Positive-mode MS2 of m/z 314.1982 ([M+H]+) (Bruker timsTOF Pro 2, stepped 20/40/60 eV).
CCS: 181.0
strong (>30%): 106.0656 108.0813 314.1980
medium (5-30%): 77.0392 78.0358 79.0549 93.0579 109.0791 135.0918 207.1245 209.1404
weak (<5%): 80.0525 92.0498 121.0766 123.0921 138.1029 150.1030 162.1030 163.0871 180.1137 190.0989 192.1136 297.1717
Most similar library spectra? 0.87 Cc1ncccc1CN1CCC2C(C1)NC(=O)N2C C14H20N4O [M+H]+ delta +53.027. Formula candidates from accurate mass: C9H25ClFN9 (+1.2 ppm), C17H23N5O (+2.1 ppm), C13H29ClFN3O2 (-7.4 ppm), C11H28ClN5O3 (+9.1 ppm); 17 CHNOPSFCl formulas within 10 ppm. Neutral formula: C17H23N5O. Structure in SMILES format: Cc1ncccc1CN1CC(C(N)=O)C(c2cnn(C)c2C)C1. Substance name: (3R,4S)-4-(1,5-dimethyl-1H-pyrazol-4-yl)-1-[(2-methylpyridin-3-yl)methyl]pyrrolidine-3-carboxamide.
